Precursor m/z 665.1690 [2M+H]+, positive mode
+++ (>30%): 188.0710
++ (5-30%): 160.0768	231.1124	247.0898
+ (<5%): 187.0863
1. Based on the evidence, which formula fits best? C14H15F3N2O2S
2. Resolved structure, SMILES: O=C(NCCSC(F)(F)F)c1cccc(N2CCCC2=O)c1
3. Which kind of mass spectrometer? Bruker timsTOF Pro 2
4. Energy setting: 60 eV
5. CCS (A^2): 239.6
